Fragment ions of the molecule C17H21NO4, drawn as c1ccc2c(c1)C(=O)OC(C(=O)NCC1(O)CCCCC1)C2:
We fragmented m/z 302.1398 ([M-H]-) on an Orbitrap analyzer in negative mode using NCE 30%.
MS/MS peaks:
41.9981 17 CNO-
82.0295 7 C4H4NO-
117.0707 16 C9H9-
130.0659 50 C9H8N-
132.0815 6 C9H10N-
146.0607 21 C9H8NO-
160.0764 83 C10H10NO-
240.1393 7 C16H18NO-
258.1497 100 C16H20NO2-
302.1382 13 C17H20NO4-
